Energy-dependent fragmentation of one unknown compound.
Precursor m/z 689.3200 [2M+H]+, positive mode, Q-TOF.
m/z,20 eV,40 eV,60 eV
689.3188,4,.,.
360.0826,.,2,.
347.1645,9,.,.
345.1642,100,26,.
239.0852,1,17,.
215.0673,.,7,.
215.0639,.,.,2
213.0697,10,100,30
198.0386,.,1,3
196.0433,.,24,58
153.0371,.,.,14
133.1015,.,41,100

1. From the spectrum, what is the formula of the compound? C19H24N2O2S
2. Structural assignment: c1(CNC(=O)NC(C)c2cccc(C)c2C)ccc(S(C)=O)cc1
3. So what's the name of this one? 1-[1-(2,3-dimethylphenyl)ethyl]-3-[(4-methanesulfinylphenyl)methyl]urea
